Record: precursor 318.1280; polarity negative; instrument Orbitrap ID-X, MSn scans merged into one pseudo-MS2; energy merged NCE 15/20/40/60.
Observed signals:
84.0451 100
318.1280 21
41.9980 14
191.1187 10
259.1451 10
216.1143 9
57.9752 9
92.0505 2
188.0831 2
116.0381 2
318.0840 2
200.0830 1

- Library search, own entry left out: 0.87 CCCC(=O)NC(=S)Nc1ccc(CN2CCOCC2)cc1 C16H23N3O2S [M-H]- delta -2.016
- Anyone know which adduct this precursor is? [M-H]-
- Enter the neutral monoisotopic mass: 319.1354
- Possible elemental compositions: C16H21N3O2S (-0.5 ppm), C11H24F2NO5P (-2.3 ppm), C12H24ClF2NO4 (-2.9 ppm), C9H24ClFN5O2P (+3.9 ppm), C9H18FN9OS (+4.3 ppm); 23 CHNOPSFCl formulas within 5 ppm
- Assigned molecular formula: C16H21N3O2S
- Which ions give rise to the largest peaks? 191.1187 C11H15N2O-; 84.0451 C4H6NO-; 41.9980 CNO-
- In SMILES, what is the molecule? CCN(CC)C(=O)c1cccc(NC(=S)NC(=O)C2CC2)c1
